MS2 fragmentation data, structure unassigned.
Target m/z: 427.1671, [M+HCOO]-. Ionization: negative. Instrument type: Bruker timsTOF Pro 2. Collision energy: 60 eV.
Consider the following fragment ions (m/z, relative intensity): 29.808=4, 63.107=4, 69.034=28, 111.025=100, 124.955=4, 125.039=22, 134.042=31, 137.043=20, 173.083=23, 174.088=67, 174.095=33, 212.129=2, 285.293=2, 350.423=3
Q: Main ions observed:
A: 134.042 C8H5FN-; 125.039 C10H5-; 111.025 C6H4FO-; 69.034 C4H5O-
Q: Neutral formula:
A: C22H23FN2O3
Q: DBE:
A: 12
Q: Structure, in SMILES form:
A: C1CC1C(=O)Nc1ccc(CC(=O)NC2CCCOc3c(F)cccc32)cc1
Q: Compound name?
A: N-(4-{[(9-fluoro-2,3,4,5-tetrahydro-1-benzoxepin-5-yl)carbamoyl]methyl}phenyl)cyclopropanecarboxamide
